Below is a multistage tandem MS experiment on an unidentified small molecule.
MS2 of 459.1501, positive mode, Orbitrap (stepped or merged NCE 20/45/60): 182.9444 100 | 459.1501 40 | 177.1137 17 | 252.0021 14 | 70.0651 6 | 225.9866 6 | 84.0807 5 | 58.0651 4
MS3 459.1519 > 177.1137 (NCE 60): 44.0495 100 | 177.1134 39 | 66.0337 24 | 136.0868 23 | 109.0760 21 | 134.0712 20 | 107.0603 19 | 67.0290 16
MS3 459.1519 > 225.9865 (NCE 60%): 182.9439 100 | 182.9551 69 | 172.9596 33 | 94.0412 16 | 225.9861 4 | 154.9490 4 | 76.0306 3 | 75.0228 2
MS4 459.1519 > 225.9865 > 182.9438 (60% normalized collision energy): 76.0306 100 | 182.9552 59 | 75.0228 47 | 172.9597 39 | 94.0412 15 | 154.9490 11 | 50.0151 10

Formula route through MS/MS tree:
C21H28BrN6O+ -(C12H15BrN2O)-> C9H13N4+
C21H28BrN6O+ -(C12H19N5)-> C9H9BrNO+ -(C2H5N)-> C7H4BrO+
ADDUCT	[M+H]+
FORMULA	C21H27BrN6O
SMILES	Cc1cc(N2CCN(C)CC2)nc(N2CCN(C(=O)c3ccc(Br)cc3)CC2)n1
